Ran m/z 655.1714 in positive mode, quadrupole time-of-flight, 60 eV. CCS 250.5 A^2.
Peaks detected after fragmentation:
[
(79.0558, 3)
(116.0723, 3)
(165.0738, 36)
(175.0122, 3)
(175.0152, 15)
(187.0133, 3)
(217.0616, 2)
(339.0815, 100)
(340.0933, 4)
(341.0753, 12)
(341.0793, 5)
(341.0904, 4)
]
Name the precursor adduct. [2M+Na]+
Give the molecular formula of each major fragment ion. 165.0738 C10H13S+
Formula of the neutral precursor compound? C13H20N2O3S2
Substructure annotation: amide; sulfonamide; thiophene
Structural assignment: CNS(=O)(=O)CC(=O)NCc1cc2c(s1)CCCCC2
Name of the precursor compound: N-({4H,5H,6H,7H,8H-cyclohepta[b]thiophen-2-yl}methyl)-2-(methylsulfamoyl)acetamide
